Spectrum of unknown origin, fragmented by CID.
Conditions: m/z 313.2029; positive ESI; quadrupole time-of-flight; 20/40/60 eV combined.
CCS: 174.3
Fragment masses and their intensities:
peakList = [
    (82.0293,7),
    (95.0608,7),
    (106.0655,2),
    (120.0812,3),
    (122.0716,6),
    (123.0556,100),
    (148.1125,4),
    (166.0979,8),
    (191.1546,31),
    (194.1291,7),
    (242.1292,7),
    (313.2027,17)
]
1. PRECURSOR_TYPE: [M+H]+
2. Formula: C18H24N4O
3. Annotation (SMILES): CCC1CN(c2ccccc2)CCN1C(=O)c1nc(C)[nH]c1C
